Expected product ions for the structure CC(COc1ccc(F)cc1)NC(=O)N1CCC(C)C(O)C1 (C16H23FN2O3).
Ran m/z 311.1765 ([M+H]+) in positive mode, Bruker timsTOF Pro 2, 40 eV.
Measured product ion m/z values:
up to 5%: m/z 96.0450,96.0815,124.0763,153.0719
5 to 30%: m/z 79.0549,81.0704,99.0810,116.1078,125.0405,142.0873,199.1448
over 30%: m/z 98.0969
